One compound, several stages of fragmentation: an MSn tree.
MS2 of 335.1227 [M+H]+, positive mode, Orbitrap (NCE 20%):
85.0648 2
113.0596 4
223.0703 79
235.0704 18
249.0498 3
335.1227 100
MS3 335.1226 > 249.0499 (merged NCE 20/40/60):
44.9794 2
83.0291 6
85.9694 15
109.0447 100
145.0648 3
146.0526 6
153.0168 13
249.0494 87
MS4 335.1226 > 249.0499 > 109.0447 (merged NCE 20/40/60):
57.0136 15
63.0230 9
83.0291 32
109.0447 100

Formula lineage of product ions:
C17H20FN2O2S+ -(C5H10O)-> C12H10FN2OS+ -(C5H4N2OS)-> C7H6F+
FORMULA: C17H19FN2O2S
SMILES: c1(Cc2ccc(F)cc2)sc(NC(=O)C2CCCOC2)nc1C
